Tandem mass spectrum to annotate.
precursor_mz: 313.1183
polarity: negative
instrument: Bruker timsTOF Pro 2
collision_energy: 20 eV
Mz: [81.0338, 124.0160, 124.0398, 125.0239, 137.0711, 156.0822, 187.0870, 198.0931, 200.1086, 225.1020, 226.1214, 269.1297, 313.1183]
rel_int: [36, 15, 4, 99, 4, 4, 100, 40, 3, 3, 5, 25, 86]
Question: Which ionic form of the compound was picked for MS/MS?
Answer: [M-H]-
Question: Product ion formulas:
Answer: 269.1297 C16H17N2O2-, 226.1214 C15H16NO-, 198.0931 C13H12NO-, 187.0870 C11H11N2O-, 125.0239 C6H5O3-, 124.0398 C6H6NO2-, 124.0160 C6H4O3-, 81.0338 C5H5O-
Question: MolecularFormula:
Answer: C17H18N2O4
Question: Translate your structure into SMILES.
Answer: Cc1cccc(C2C(=O)NCCN2Cc2occc2C(=O)O)c1
